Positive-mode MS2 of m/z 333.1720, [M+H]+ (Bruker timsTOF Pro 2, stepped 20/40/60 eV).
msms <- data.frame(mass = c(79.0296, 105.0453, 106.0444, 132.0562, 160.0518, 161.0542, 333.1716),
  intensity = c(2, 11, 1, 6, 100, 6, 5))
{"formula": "C20H20N4O", "smiles": "Cc1nn2cccnc2c1C(=O)NCC1CC12CCc1ccccc12", "name": "N-({2',3'-dihydrospiro[cyclopropane-1,1'-inden]-3-yl}methyl)-2-methylpyrazolo[1,5-a]pyrimidine-3-carboxamide"}
